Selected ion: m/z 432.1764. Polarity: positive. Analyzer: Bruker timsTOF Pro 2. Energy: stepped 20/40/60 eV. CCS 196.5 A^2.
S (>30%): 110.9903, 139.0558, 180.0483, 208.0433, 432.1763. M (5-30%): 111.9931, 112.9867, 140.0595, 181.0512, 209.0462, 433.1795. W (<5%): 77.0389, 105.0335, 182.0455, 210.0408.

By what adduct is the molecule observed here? [M+H]+. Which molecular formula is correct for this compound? C22H26FN3O3S. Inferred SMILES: COc1ccc(CN2CCN(C(=O)C3CCCN3C(=O)c3cccs3)CC2)cc1F.
